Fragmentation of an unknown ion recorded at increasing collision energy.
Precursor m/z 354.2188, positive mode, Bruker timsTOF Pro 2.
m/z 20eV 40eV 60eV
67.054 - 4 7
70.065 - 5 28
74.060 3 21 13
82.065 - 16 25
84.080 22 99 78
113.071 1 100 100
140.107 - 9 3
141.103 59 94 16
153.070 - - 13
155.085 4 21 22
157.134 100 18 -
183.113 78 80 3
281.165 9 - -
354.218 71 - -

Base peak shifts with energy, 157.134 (C8H17N2O+) first, then 113.071 (C5H9N2O+) at the top of the ramp.
PRECURSOR_TYPE: [M+H]+
Which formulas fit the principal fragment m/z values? 183.113 C9H15N2O2+, 157.134 C8H17N2O+, 155.085 C12H11+, 153.070 C12H9+, 141.103 C7H13N2O+, 113.071 C5H9N2O+, 84.080 C5H10N+, 82.065 C5H8N+
Neutral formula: C21H27N3O2
Structural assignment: CC(=O)N(C)C1CCN(C(=O)NCCc2cccc3ccccc23)CC1
